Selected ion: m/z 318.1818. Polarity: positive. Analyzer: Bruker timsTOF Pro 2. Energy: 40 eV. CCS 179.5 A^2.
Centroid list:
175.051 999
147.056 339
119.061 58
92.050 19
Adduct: [M+H]+
Formula: C17H23N3O3
Smiles: CC(C)CC1COCCN1C(=O)c1ccc2c(c1)[nH]c(=O)n2C
